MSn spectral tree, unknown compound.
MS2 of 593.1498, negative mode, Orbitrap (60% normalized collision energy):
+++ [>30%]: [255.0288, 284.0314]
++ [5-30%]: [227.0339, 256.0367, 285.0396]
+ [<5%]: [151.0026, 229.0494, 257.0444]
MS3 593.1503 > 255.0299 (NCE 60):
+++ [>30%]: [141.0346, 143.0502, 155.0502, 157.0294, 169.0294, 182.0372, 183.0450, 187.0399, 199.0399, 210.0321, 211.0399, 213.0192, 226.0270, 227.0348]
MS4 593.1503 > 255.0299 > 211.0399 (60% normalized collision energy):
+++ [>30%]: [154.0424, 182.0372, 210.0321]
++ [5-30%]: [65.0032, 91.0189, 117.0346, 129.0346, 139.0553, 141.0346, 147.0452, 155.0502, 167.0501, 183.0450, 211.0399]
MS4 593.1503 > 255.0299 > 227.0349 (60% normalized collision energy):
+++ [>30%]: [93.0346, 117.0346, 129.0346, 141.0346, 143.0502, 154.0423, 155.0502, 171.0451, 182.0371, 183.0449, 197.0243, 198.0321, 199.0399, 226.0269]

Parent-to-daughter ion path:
C27H29O15- -(C13H22O10)-> C14H7O5- -(CO2)-> C13H7O3-
C27H29O15- -(C13H22O10)-> C14H7O5- -(CO)-> C13H7O4-
1. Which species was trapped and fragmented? [M-H]-
2. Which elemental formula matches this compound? C27H30O15
3. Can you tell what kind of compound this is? Phenylpropanoids and polyketides > Flavonoids
4. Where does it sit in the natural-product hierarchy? Shikimates and Phenylpropanoids / Flavonoids / Flavonols
5. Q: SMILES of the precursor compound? C1(Oc2c(-c3ccc(O)cc3)oc3cc(O)cc(O)c3c2=O)OC(C)C(O)C(O)C1OC1OC(CO)C(O)C(O)C1O
6. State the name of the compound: Kaempferol-3-O-glucosyl(1-2)rhamnoside
7. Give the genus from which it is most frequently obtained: Ginkgo
